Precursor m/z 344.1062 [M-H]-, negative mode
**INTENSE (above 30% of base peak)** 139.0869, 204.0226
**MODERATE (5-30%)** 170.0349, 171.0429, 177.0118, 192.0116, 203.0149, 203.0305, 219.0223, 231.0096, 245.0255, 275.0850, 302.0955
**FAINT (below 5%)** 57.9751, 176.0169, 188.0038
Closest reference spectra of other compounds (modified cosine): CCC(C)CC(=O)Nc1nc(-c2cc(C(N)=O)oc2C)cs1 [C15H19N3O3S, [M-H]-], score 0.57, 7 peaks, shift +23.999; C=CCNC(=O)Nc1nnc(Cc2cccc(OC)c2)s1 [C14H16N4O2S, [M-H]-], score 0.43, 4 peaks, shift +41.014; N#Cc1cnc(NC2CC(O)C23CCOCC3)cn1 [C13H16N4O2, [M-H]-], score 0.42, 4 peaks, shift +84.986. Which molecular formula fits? C17H19N3O3S. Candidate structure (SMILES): O1CC(=O)Nc2cc(-c3csc(NC(=O)C(CC)CC)n3)ccc21. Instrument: Orbitrap ID-X. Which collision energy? 60% (normalized).
